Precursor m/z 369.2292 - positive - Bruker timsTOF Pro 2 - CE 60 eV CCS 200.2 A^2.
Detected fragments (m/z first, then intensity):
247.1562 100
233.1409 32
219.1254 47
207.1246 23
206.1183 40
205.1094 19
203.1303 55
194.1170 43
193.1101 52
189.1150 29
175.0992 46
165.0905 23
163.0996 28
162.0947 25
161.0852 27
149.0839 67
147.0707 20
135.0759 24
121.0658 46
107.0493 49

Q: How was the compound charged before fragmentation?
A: [M+H]+
Q: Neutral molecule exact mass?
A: 368.2212
Q: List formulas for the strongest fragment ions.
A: 193.1101 C9H13N4O+; 175.0992 C9H11N4+; 149.0839 C7H9N4+; 121.0658 C8H9O+; 107.0493 C7H7O+
Q: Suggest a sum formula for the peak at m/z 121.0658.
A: C8H9O+
Q: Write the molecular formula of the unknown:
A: C21H28N4O2
Q: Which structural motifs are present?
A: methoxy; aniline nitrogen; benzene ring; piperidine; morpholine; pyrimidine
Q: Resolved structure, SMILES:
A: COc1ccc(CC2CCN(c3ccnc(N4CCOCC4)n3)CC2)cc1
